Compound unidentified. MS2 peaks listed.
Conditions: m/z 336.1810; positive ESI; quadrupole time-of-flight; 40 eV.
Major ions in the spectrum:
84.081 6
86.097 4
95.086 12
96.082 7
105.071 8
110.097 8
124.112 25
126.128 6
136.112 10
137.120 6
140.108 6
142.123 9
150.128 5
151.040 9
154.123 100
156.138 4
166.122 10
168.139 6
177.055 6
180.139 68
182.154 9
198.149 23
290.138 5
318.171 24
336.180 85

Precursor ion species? [M+H]+. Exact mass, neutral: 335.1733. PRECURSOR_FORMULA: C18H26NO5+. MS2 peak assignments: 318.171 C18H24NO4+; 198.149 C11H20NO2+; 180.139 C11H18NO+; 166.122 C10H16NO+; 154.123 C9H16NO+; 136.112 C9H14N+; 124.112 C8H14N+; 95.086 C7H11+. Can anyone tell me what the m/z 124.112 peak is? C8H14N+. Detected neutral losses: H2O (water) to 318.171. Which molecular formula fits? C18H25NO5. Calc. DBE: 7. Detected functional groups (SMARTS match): carboxylic acid; alcohol; tertiary amine; benzene ring; pyrrolidine. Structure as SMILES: CC1(C)CN(CC(O)COc2ccc(C(=O)O)cc2)C2COCC21.
